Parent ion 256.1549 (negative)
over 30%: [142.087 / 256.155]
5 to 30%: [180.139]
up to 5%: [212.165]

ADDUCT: [M-H]-
CANDIDATE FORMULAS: C13H23NO4 (-2.1 ppm), C14H24FNS (+3.2 ppm)
FORMULA: C13H23NO4
GROUPS: carboxylic acid, amide, methoxy, piperidine
SMILES: COC(C)CCC(=O)N1CCCC(C)(C(=O)O)C1
INSTRUMENT: Orbitrap ID-X
COLLISION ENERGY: NCE 20/30/60 merged
